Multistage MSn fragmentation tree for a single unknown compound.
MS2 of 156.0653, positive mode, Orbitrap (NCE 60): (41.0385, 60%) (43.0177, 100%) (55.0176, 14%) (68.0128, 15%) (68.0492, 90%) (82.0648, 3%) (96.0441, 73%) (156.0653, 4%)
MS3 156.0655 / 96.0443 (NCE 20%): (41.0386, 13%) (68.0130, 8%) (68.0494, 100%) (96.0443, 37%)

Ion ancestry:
C7H10NO3+, minus C2H4O2 gives C5H6NO+
Q: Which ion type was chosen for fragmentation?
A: [M+H]+
Q: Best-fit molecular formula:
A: C7H9NO3
Q: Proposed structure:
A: CCc1nc(C(=O)O)c(C)o1
